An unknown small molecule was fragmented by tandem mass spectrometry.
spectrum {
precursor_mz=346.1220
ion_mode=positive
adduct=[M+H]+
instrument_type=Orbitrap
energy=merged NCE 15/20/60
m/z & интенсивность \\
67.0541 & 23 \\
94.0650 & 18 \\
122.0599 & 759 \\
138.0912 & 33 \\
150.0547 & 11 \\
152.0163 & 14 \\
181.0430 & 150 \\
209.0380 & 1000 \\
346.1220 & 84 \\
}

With [M+H]+ as the ion type, we get M = 346.1220 - 1.0073 = 345.1147.
Formula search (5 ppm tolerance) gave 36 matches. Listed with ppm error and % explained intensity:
C17H19N3O3S 0.0 ppm, 100%
C11H20N7O2PS +3.0 ppm, 100%
C14H20FN3O4S -3.3 ppm, 100%
Spectrum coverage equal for C17H19N3O3S and C11H20N7O2PS. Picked C17H19N3O3S, 0.0 ppm, RDBE 10.
Sub-formulas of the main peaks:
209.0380 C9H9N2O2S+, loss of C8H11NO
181.0430 C8H9N2OS+, loss of C9H11NO2
138.0912 C8H12NO+, loss of C9H8N2O2S
122.0599 C7H8NO+, loss of C10H12N2O2S
Structural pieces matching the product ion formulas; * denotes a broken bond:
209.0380 *C(=O)CSc1nc(=O)c2c([nH]1)CCC2
181.0430 *CSc1nc(=O)c2c([nH]1)CCC2
138.0912 *Nc1ccc(OCC)cc1
122.0599 *COc1ccc(N*)cc1
Solution: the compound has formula C17H19N3O3S and SMILES CCOc1ccc(NC(=O)CSc2nc(=O)c3c([nH]2)CCC3)cc1.
